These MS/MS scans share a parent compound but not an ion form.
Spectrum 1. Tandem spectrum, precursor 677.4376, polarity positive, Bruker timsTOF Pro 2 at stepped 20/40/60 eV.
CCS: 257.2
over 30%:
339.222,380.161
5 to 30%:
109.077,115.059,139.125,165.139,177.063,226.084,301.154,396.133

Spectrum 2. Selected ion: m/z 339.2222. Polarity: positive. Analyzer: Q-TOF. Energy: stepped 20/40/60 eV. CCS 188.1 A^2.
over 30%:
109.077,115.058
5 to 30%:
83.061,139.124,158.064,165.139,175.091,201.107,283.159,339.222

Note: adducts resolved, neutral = 338.2152 from 677.4376 as [2M+H]+; 338.2149 from 339.2222 as [M+H]+.
Q: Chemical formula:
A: C17H30N4OS
Q: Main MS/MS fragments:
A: from the [M+H]+ precursor, 175.091 C7H15N2OS+, 139.124 C8H15N2+, 115.058 C6H11S+, 109.077 C6H9N2+, 83.061 C4H7N2+
Q: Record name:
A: 1-[1-(1-tert-butyl-3-methyl-1H-pyrazol-4-yl)ethyl]-3-[(2-methylthiolan-2-yl)methyl]urea
Q: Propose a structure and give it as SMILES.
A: Cc1nn(C(C)(C)C)cc1C(C)NC(=O)NCC1(C)CCCS1
